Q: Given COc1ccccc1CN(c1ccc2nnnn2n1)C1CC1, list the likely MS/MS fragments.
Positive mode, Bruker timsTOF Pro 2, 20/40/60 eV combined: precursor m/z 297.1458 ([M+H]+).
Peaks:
65.0392 26
77.0391 26
91.0547 999
93.0704 86
94.0674 22
121.0653 747
143.0734 20
159.0686 26
174.0917 57
297.1465 437
